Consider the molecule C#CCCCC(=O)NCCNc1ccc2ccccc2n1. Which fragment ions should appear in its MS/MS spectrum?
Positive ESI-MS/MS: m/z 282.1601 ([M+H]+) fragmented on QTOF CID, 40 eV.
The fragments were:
big peaks: 98.060 [C5H8NO+], 128.050 [C9H6N+], 145.077 [C9H9N2+], 171.092 [C11H11N2+] | mid-size peaks: 110.097 [C7H12N+], 138.092 [C8H12NO+], 224.118 [C14H14N3+]
